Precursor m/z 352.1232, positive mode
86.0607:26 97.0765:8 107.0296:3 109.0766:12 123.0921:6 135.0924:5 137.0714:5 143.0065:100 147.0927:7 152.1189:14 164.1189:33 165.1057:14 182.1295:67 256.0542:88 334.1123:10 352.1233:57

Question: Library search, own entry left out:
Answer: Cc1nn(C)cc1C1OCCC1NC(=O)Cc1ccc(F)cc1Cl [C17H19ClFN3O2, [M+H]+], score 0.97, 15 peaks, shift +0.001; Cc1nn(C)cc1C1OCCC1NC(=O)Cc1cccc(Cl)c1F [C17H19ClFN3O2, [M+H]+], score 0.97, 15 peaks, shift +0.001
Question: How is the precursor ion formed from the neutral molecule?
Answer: [M+H]+
Question: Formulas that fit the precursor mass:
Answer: C17H19ClFN3O2 (+2.7 ppm), C16H19FN3O3P (+3.2 ppm), C11H21ClF3N3O4 (-3.8 ppm), C12H19F2N5O3S (-5.0 ppm), C14H19F2NO7 (+8.4 ppm); 78 CHNOPSFCl formulas within 10 ppm
Question: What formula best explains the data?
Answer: C17H19ClFN3O2
Question: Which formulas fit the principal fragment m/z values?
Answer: 256.0542 C12H12ClFNO2+; 143.0065 C7H5ClF+; 86.0607 C4H8NO+
Question: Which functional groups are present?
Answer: amide, benzene ring, pyrazole, aryl fluoride, aryl chloride
Question: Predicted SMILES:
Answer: Cc1nn(C)cc1C1OCCC1NC(=O)Cc1c(F)cccc1Cl
Question: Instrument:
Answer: Bruker timsTOF Pro 2
Question: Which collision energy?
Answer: stepped 20/40/60 eV
Question: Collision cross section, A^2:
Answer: 179.4
